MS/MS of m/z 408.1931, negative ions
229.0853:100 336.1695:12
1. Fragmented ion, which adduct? [M-H]-
2. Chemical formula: C23H27N3O4
3. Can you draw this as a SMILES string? Cc1c(OC(C)C(=O)NCCCn2ccnc2)ccc2c3c(c(=O)oc12)CCCC3
4. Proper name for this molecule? N-[3-(1H-imidazol-1-yl)propyl]-2-[(4-methyl-6-oxo-7,8,9,10-tetrahydro-6H-benzo[c]chromen-3-yl)oxy]propanamide
5. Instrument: Orbitrap ID-X
6. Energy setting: NCE 20
